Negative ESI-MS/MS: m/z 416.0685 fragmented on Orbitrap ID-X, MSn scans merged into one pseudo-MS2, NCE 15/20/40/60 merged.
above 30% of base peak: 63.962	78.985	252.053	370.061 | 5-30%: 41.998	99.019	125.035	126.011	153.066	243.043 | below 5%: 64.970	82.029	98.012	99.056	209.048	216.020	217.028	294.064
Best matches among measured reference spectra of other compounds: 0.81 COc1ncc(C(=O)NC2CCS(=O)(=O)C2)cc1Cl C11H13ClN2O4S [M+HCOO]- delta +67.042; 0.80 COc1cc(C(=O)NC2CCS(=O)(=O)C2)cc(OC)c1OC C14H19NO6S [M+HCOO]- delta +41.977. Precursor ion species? [M+HCOO]-. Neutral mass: 371.0707. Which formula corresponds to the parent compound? C15H18ClN3O4S. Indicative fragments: 41.998 = cyanate. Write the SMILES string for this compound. N1(CC(=O)NC2CCS(=O)(=O)C2)CCN(c2cccc(Cl)c2)C1=O.
